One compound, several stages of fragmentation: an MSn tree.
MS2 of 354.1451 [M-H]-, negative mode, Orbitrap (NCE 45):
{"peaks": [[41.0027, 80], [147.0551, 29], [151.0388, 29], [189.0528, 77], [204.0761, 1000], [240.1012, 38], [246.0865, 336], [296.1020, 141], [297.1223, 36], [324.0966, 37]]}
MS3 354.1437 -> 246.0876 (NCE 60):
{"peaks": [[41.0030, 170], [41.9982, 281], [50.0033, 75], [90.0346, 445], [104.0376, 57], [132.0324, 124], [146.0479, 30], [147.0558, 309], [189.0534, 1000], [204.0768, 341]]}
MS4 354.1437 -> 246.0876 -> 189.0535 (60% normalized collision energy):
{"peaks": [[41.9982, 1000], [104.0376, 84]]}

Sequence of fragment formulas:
C19H20N3O4- -(C7H8O)-> C12H12N3O3- -(C3H5O)-> C9H7N3O2-
FORMULA: C19H21N3O4
SMILES: COc1ccc(C2=C(C(C)=O)C(C)Nc3c2c(=O)n(C)c(=O)n3C)cc1
